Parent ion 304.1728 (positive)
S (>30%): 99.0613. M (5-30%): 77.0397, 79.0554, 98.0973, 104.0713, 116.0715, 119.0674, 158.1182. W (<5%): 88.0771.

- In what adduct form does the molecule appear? [M+H]+
- Uncharged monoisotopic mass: 303.1646
- Formulas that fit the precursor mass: C15H23F2NO3 (+3.0 ppm), C9H24F2N5O2P (+6.5 ppm), C18H22FNO2 (+6.8 ppm); 16 CHNOPSFCl formulas within 10 ppm
- Which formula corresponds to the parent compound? C15H23F2NO3
- What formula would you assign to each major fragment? 158.1182 C8H16NO2+; 119.0674 C6H9F2+; 104.0713 C4H10NO2+; 99.0613 C6H8F+; 98.0973 C6H12N+
- RDBE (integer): 4
- Top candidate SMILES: CC(C(=O)OC)N(C(=O)C1CCC(F)(F)CC1)C1CCC1
- Substance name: methyl 2-[N-cyclobutyl-1-(4,4-difluorocyclohexyl)formamido]propanoate
- Instrument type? Bruker timsTOF Pro 2
- Energy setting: 40 eV
- CCS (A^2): 169.3
